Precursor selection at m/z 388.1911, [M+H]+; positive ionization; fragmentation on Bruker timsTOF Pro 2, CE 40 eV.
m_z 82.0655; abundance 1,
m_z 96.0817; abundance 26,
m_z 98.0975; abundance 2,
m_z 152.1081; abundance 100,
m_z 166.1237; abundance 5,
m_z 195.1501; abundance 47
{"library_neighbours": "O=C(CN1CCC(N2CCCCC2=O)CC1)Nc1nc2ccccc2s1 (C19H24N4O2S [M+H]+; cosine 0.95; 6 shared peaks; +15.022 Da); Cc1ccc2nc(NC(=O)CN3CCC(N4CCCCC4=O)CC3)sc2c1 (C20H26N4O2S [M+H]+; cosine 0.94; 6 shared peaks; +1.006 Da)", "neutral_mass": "387.1826", "candidate_formulas": "C20H26ClN5O (+3.2 ppm), C17H32ClF2NO2S (+7.2 ppm), C14H25N7O6 (-7.3 ppm); 74 CHNOPSFCl formulas within 10 ppm", "formula": "C20H26ClN5O", "fragments": "195.1501 C11H19N2O+; 166.1237 C10H16NO+; 152.1081 C9H14NO+; 96.0817 C6H10N+", "smiles": "Cn1c(CN2CCC(N3CCCCC3=O)CC2)nnc1-c1ccc(Cl)cc1"}
